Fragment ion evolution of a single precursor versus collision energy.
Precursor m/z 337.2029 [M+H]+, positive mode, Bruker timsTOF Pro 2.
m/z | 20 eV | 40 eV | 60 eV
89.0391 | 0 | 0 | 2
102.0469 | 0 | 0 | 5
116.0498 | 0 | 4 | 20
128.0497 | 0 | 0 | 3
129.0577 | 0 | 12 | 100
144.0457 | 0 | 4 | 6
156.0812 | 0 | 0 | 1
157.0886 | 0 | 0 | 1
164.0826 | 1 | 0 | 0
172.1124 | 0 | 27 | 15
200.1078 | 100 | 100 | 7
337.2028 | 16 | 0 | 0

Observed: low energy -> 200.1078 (C13H14NO+) base peak; high energy -> 129.0577 (C9H7N+) base peak.
FRAGMENTS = 200.1078 C13H14NO+; 172.1124 C12H14N+; 129.0577 C9H7N+; 116.0498 C8H6N+
FORMULA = C20H24N4O
SMILES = CC(C)Cn1ccc2c(C(=O)N3CCCC3c3ccn[nH]3)cccc21
